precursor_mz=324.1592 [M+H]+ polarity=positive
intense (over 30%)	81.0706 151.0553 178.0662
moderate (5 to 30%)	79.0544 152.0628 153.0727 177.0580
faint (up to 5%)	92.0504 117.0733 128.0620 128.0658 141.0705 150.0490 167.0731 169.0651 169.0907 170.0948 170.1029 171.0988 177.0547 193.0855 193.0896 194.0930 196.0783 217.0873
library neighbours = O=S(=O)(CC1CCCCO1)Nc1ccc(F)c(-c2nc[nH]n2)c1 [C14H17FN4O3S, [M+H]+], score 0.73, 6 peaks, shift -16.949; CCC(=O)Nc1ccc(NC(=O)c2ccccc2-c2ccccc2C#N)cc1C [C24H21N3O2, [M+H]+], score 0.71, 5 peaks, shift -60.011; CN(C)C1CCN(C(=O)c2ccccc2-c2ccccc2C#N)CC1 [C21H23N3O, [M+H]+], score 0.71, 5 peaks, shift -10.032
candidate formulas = C20H21NO3 (-0.7 ppm), C14H26ClNO5 (+6.1 ppm), C10H22FN7O2S (-6.3 ppm), C8H18F5N7O (+8.1 ppm); 33 CHNOPSFCl formulas within 10 ppm
formula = C20H21NO3
fragments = 178.0662 C13H8N+, 151.0553 C12H7+, 81.0706 C6H9+
smiles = O=C(O)C1CCCCC1C(=O)Nc1ccccc1-c1ccccc1
name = 2-[([1,1'-biphenyl]-2-ylamino)carbonyl]cyclohexanecarboxylic acid
instrument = Bruker timsTOF Pro 2
collision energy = 60 eV
ccs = 174.1
